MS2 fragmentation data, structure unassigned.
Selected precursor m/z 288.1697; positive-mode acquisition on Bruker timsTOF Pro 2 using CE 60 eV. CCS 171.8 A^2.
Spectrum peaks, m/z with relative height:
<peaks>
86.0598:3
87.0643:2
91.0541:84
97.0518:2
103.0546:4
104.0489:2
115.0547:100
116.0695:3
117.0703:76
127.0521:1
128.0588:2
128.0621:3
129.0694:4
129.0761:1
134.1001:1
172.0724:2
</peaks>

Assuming [M+H]+, what neutral mass results? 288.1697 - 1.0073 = 287.1624 Da.
15 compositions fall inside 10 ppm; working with C16H21N3O2 (-3.3 ppm; RDBE 8).
Working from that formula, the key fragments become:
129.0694 C10H9+, loss of C6H13N3O2
117.0703 C9H9+, loss of C7H13N3O2
115.0547 C9H7+, loss of C7H15N3O2
103.0546 C8H7+, loss of C8H15N3O2
91.0541 C7H7+, loss of C9H15N3O2; benzyl/tropylium
The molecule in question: 4-amino-N-(3,5-dimethyl-1,2-oxazol-4-yl)-N-methyl-4-phenylbutanamide (C16H21N3O2), SMILES Cc1noc(C)c1N(C)C(=O)CCC(N)c1ccccc1.
